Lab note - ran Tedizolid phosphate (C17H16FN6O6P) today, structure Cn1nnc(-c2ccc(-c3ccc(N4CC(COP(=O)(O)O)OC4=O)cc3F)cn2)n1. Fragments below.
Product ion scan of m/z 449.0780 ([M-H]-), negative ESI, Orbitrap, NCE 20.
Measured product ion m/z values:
78.9583	88
96.9688	119
322.0511	67
348.0540	29
377.0805	999
405.0867	266
